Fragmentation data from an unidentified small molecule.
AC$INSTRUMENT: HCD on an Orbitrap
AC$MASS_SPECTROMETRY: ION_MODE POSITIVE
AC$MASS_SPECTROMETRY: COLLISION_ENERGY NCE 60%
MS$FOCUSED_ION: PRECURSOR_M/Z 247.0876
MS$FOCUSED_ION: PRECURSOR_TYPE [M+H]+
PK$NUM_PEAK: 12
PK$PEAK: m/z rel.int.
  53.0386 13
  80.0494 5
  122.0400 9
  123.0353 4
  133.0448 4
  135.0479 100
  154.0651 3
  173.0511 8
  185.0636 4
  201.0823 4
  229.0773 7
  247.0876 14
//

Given [M+H]+, one obtains M = 247.0876 - 1.0073 = 246.0803 Da.
Neutral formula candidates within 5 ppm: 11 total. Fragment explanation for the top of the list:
C13H11FN2O2 -0.5 ppm, 100%
C14H15O2P -2.6 ppm, 20%
C8H12ClFN6 +2.9 ppm, 83%
C6H11FN8S -3.3 ppm, 16%
C13H11FN2O2 accounts for m/z 173.0511 as C10H6FN2+, something the runner-up C8H12ClFN6 cannot do.
Result: C13H11FN2O2 explains the most MS/MS signal at -0.5 ppm, RDBE 9.
Can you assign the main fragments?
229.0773 C13H10FN2O+, loss of water (H2O)
201.0823 C12H10FN2+, loss of formic acid (or H2O + CO) (CH2O2)
185.0636 C12H8FN+, loss of CH4NO2
173.0511 C10H6FN2+, loss of C3H6O2
Rough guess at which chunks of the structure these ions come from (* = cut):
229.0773 *C(=O)c1nn(-c2ccccc2F)c2c1CCC2
201.0823 *c1nn(-c2ccccc2F)c2c1CCC2
Identified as O=C(O)c1nn(-c2ccccc2F)c2c1CCC2 (molecular formula C13H11FN2O2).
